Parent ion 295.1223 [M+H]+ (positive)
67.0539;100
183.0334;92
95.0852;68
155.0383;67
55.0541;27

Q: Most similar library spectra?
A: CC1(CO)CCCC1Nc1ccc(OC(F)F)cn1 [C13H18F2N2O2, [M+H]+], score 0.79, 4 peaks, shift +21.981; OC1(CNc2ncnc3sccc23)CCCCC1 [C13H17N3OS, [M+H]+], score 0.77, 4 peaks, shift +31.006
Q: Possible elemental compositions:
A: C13H18N4O2S (-0.1 ppm), C12H20ClFN2O3 (+1.3 ppm), C8H18F4N4OS (+4.3 ppm), C12H22O6S (+4.5 ppm); 15 CHNOPSFCl formulas within 5 ppm
Q: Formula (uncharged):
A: C13H18N4O2S
Q: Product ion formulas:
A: 183.0334 C6H7N4OS+, 95.0852 C7H11+, 67.0539 C5H7+
Q: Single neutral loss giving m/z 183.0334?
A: C7H12O
Q: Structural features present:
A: lactam; alcohol; thioether; pyrimidine
Q: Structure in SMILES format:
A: CC1CC(Nc2ncc3c(n2)SCC(=O)N3)CCC1O
Q: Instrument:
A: Orbitrap ID-X
Q: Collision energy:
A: NCE 60%
